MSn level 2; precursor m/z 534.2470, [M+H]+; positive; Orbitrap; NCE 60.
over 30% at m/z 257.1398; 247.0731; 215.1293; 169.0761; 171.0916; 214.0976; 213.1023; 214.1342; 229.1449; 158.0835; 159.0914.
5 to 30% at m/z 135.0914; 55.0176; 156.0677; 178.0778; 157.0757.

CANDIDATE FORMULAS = C30H30F3N5O (-1.0 ppm), C23H35F3N5O4P (+3.5 ppm), C24H40F5NO2S2 (-4.4 ppm); 139 CHNOPSFCl formulas within 5 ppm
FORMULA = C30H30F3N5O
FRAGMENTS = 257.1398 C14H17N4O+; 229.1449 C13H17N4+; 215.1293 C12H15N4+; 213.1023 C13H13N2O+; 159.0914 C10H11N2+; 135.0914 C8H11N2+; 55.0176 C3H3O+
RDBE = 17
SMILES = CNC(=O)CCc1cc(-c2ccc(-c3ccc(C(F)(F)F)cc3)cc2)nn1-c1ccc(N2CCNCC2)cc1
NAME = ILK-IN-2
